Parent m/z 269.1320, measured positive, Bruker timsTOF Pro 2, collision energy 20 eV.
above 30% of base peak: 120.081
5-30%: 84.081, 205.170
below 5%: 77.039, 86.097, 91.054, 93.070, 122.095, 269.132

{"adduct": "[M+H]+", "formula": "C13H20N2O2S", "smiles": "Cc1ccc(NS(=O)(=O)N2CCCCC2)cc1C"}
